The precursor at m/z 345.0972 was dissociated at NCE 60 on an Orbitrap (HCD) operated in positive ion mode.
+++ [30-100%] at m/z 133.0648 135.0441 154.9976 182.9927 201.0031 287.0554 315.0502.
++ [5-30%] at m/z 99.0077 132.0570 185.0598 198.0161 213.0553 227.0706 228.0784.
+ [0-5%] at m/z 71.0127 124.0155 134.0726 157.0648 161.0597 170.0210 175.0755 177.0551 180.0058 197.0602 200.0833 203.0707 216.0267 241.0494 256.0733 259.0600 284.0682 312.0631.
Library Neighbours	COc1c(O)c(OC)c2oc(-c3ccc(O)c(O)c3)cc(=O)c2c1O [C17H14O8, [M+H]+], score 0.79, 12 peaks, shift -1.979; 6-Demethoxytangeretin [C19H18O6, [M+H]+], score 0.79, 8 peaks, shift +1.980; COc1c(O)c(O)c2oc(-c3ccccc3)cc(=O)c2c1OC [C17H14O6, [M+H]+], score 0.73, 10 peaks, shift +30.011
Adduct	[M+H]+
Formula	C18H16O7
Fragments	315.0502 C16H11O7+, 312.0631 C17H12O6+, 287.0554 C15H11O6+, 284.0682 C16H12O5+, 177.0551 C10H9O3+
Class	Phenylpropanoids and polyketides > Flavonoids > O-methylated flavonoids
Np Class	Shikimates and Phenylpropanoids > Flavonoids > Flavones
Name	Nevadensin
Smiles	c1cc(-c2cc(=O)c3c(O)c(OC)c(O)c(OC)c3o2)ccc1OC
Reported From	Mentha x piperita, Limnophila geoffrayi and others
